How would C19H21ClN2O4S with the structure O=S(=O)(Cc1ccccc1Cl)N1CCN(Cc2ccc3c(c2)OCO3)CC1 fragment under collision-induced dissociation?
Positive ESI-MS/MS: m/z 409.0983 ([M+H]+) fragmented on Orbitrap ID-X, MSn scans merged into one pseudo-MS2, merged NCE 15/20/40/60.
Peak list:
- minor [≤ 5 %]: 53.039 [C4H5+]
- intermediate [5–30 %]: 95.049 [C6H7O+]	105.033 [C7H5O+]	79.054 [C6H7+]	409.098 [C19H22ClN2O4S+]	105.045
- dominant [> 30 %]: 135.044 [C8H7O2+]	51.023 [C4H3+]	77.038 [C6H5+]
